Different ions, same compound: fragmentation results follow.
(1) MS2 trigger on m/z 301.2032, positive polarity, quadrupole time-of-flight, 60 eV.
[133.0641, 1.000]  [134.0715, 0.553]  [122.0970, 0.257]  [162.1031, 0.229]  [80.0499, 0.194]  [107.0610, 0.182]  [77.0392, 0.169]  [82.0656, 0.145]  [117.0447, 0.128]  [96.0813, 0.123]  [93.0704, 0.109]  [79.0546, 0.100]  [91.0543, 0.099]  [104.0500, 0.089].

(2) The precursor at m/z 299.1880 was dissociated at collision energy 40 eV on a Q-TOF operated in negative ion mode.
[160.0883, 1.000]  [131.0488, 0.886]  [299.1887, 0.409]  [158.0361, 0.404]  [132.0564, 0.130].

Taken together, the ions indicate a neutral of 300.1959 from 301.2032 as [M+H]+; 300.1953 from 299.1880 as [M-H]-.
What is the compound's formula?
C17H24N4O
Fragment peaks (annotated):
from the [M-H]- precursor, 160.0883 C9H10N3-; 158.0361 C8H4N3O-; 132.0564 C7H6N3-
Putative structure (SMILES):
CCn1ncc2ccc(NC(=O)CCC3CCNCC3)cc21
